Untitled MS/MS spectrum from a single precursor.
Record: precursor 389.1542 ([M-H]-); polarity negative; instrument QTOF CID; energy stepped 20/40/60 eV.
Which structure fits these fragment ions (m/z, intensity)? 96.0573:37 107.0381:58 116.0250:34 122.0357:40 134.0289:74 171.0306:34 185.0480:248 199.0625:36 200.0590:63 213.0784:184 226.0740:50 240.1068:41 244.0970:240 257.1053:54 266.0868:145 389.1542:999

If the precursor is [M-H]-, then M = 389.1542 + 1.0073 = 390.1615 Da.
Filtering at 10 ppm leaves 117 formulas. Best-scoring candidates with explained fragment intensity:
C18H20F2N6O2 -0.3 ppm, 100%
C20H26N2O4S +0.4 ppm, 100%
C18H28F2N2OS2 +0.9 ppm, 94%
C19H24FN4O2P -1.6 ppm, 100%
C13H21ClF2N10 +1.9 ppm, 100%
C18H20F2N6O2 and C20H26N2O4S tie on the fragments. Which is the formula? C18H20F2N6O2 (-0.3 ppm, RDBE 11).
Fragments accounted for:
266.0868 C11H10F2N5O-, loss of C7H9NO
257.1053 C13H13N4O2-, loss of C5H6F2N2
240.1068 C10H12F2N5-, loss of C8H7NO2
226.0740 C11H8N5O-, loss of C7H11F2NO
213.0784 C11H9N4O-, loss of C7H10F2N2O
Fragmentation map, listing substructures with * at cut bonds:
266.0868 *C(=O)c1c(C)n[nH]c1NCc1cnn(CC(F)F)c1
257.1053 *CNc1[nH]nc(C)c1C(=O)Nc1ccccc1OC
240.1068 *c1c(C)n[nH]c1NCc1cnn(CC(F)F)c1
213.0784 *Nc1[nH]nc(C)c1C(=O)Nc1ccccc1*
Identified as COc1ccccc1NC(=O)c1c(C)n[nH]c1NCc1cnn(CC(F)F)c1 (molecular formula C18H20F2N6O2).
